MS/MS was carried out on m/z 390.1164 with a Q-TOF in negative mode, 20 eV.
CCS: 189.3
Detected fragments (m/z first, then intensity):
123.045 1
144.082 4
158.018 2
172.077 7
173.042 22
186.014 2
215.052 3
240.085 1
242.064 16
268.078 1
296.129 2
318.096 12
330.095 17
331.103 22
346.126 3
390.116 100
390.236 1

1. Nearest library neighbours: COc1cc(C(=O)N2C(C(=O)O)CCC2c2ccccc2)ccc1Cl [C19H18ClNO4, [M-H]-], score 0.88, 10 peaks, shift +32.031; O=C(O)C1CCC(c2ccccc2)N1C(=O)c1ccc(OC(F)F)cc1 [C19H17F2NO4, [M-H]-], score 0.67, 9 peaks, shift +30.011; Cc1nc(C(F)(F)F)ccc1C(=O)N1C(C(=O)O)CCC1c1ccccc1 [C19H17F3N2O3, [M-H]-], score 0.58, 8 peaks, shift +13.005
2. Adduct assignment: [M-H]-
3. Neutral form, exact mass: 391.1231
4. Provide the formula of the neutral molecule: C20H19F2NO5
5. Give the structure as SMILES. COc1cc(C(=O)N2C(C(=O)O)CCC2c2ccccc2)ccc1OC(F)F
